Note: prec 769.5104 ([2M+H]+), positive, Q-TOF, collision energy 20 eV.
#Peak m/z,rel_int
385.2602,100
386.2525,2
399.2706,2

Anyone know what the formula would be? C22H32N4O2
